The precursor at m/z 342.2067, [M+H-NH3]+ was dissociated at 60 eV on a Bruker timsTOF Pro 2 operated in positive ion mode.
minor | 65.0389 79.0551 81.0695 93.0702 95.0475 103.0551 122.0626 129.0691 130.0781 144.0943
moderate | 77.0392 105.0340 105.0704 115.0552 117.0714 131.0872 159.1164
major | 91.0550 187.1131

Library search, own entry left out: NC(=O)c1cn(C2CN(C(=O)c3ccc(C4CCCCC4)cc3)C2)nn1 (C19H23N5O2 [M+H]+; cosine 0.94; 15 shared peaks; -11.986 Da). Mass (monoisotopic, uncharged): 358.2256. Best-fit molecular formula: C21H30N2O3. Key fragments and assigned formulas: 187.1131 C13H15O+; 159.1164 C12H15+; 117.0714 C9H9+; 91.0550 C7H7+; 77.0392 C6H5+. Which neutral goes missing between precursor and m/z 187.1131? C8H13NO2. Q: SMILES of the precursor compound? NC(=O)CC(NC(=O)c1ccc(C2CCCCC2)cc1)C1CCOCC1. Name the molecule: 3-[(4-cyclohexylphenyl)formamido]-3-(oxan-4-yl)propanamide.
